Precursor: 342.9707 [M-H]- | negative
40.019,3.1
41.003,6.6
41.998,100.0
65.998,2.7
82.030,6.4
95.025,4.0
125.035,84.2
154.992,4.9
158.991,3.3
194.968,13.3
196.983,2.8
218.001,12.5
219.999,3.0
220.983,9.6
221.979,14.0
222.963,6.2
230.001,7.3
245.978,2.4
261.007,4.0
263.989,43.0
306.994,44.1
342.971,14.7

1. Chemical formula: C13H10Cl2N2O3S
2. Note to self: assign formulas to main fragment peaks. 306.994 C13H8ClN2O3S-, 194.968 C9H4ClOS-, 158.991 C9H3OS-, 154.992 C5H3N2O2S-, 125.035 C5H5N2O2-, 95.025 C4H3N2O-, 41.998 CNO-, 41.003 C2HO-
3. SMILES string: O=C(CSCc1cc(=O)[nH]c(=O)[nH]1)c1ccc(Cl)cc1Cl
4. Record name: 6-({[2-(2,4-dichlorophenyl)-2-oxoethyl]sulfanyl}methyl)-2,4(1H,3H)-pyrimidinedione
5. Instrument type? Orbitrap ID-X, MSn scans merged into one pseudo-MS2
6. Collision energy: merged NCE 15/20/40/60
